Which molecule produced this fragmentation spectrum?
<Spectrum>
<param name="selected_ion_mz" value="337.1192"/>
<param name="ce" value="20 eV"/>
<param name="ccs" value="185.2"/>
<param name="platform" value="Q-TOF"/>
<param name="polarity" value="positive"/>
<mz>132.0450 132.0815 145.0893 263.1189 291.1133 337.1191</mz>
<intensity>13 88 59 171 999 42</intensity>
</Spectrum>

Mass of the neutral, [M+H]+ basis: 337.1192 - 1.0073 = 336.1119 Da
Accurate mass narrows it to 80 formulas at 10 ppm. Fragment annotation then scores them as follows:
C16H17FN2O5 -0.7 ppm, 100%
C12H13F5N6 -0.8 ppm, 100%
C19H16N2O4 +2.7 ppm, 100%
The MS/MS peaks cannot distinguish C19H16N2O4 from C12H13F5N6. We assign C19H16N2O4 (+2.7 ppm error, RDBE 13).
Identify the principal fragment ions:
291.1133 C18H15N2O2+, loss of formic acid (or H2O + CO) (CH2O2)
263.1189 C17H15N2O+, loss of C2H2O3
145.0893 C10H11N+, loss of C9H6NO4
132.0815 C9H10N+, loss of C10H7NO4
Substructures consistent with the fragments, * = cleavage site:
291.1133 *C1c2ccccc2CCN1C(=O)COc1ccc(C#N)cc1
132.0815 *C1c2ccccc2CCN1*
The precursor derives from 2-[2-(4-cyanophenoxy)acetyl]-1,2,3,4-tetrahydroisoquinoline-1-carboxylic acid (C19H16N2O4), SMILES N#Cc1ccc(OCC(=O)N2CCc3ccccc3C2C(=O)O)cc1.
